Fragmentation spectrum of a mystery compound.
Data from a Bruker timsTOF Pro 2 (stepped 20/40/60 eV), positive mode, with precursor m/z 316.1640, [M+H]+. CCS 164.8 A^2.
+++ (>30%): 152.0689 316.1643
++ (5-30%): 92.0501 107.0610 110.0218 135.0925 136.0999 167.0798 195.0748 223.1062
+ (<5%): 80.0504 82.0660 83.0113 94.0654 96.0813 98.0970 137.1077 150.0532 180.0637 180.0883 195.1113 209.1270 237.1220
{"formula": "C15H20F3N3O", "rdbe": "6", "smiles": "C(N1CCCC(N(CC)Cc2ccccn2)C1=O)C(F)(F)F", "name": "3-{ethyl[(pyridin-2-yl)methyl]amino}-1-(2,2,2-trifluoroethyl)piperidin-2-one"}
